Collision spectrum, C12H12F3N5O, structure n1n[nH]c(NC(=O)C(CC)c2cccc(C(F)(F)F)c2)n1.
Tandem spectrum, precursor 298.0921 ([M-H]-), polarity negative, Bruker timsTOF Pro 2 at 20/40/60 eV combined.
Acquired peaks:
abundant, over 30% at m/z 255.0755 298.0924 [C12H11F3N5O-].
less abundant, 5 to 30% at m/z 187.0745 [C10H10F3-] 171.0429 [C9H6F3-] 84.0314 [CH2N5-] 222.0738.
low abundance, up to 5% at m/z 185.0574 [C10H8F3-] 145.0263 [C7H4F3-] 215.0700 [C11H10F3O-].
